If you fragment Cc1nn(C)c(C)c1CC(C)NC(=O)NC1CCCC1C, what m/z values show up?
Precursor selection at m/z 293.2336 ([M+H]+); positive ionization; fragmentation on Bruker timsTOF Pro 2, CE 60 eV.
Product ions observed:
data = {68.050: (7, "C4H6N+"), 77.039: 7, 79.055: (3, "C6H7+"), 80.049: (15, "C5H6N+"), 82.065: (37, "C5H8N+"), 91.054: 4, 93.070: 3, 94.065: (54, "C6H8N+"), 95.061: (5, "C5H7N2+"), 95.073: (34, "C6H9N+"), 108.081: (11, "C7H10N+"), 109.076: (56, "C6H9N2+"), 110.097: (8, "C7H12N+"), 111.092: (29, "C6H11N2+"), 121.076: (23, "C7H9N2+"), 123.092: (100, "C7H11N2+"), 125.107: (3, "C7H13N2+"), 135.092: (27, "C8H11N2+"), 136.100: (28, "C8H12N2+"), 151.124: (78, "C9H15N2+")}
Collision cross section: 172.8
